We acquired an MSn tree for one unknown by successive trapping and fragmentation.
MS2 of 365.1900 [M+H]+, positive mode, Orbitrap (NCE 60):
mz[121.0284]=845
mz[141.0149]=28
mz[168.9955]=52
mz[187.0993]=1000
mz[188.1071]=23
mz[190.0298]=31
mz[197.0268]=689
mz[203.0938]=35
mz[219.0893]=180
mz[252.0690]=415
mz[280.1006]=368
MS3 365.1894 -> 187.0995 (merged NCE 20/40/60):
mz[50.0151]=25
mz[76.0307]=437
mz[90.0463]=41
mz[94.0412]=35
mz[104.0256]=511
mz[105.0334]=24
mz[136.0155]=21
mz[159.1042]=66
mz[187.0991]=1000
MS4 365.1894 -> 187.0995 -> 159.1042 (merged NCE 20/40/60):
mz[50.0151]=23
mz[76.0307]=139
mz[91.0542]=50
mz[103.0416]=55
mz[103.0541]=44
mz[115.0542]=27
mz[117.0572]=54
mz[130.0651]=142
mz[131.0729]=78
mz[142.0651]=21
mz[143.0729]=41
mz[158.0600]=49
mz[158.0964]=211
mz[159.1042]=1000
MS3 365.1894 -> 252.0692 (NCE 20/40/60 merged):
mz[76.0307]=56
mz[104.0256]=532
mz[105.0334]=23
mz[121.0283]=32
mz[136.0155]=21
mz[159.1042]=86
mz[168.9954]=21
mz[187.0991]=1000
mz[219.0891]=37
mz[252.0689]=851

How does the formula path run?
C19H29N2O3S+ -(C7H16NO2S)-> C12H13NO+ -(CO)-> C11H13N+
C19H29N2O3S+ -(C7H15N)-> C12H14NO3S+
Chemical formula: C19H28N2O3S. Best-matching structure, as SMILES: N1(C(=O)c2ccc(S(=O)(=O)CC)cc2)CCCC1CN1CCCCC1.
